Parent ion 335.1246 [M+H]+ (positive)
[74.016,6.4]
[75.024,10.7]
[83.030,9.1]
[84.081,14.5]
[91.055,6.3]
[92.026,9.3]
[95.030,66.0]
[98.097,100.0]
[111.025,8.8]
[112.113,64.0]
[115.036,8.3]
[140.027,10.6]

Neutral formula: C14H20F2N2O3S
Putative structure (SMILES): O=S(=O)(NCCN1CCCCC1)c1ccccc1OC(F)F
Instrument: Bruker timsTOF Pro 2
Energy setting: 60 eV
Collision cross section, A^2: 167.7
